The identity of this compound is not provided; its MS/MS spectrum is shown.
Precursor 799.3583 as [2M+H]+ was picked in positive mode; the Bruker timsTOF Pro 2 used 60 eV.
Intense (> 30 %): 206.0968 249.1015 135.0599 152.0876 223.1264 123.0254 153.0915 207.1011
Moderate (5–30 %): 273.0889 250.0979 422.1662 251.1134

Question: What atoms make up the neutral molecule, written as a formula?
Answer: C22H23F2N3O2
Question: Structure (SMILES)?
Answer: O=C(NC1CCN(C(=O)c2ccccc2F)CC1)NC1CC1c1cccc(F)c1
